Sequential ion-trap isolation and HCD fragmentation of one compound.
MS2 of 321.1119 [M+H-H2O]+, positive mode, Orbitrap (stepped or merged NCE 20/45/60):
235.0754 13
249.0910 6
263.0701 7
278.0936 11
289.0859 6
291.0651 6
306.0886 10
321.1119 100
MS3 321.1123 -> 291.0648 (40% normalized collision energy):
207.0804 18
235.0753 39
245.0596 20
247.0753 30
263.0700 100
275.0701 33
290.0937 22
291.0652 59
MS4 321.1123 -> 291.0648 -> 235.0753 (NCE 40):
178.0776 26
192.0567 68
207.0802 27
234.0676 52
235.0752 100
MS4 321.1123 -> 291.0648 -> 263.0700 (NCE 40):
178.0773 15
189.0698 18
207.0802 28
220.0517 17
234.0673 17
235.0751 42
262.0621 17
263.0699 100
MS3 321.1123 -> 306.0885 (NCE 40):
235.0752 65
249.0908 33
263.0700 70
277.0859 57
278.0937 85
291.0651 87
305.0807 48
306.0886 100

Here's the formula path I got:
C20H17O4+ -(C2H6)-> C18H11O4+ -(C2O2)-> C16H11O2+
C20H17O4+ -(C2H6)-> C18H11O4+ -(CO)-> C17H11O3+
C20H17O4+ -(CH3)-> C19H14O4+
{"formula": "C20H18O5", "smiles": "COc1ccc2oc(C(O)c3c(C)oc4ccc(OC)cc34)cc2c1", "name": "(5-methoxy-1-benzofuran-2-yl)(5-methoxy-2-methyl-1-benzofuran-3-yl)methanol"}
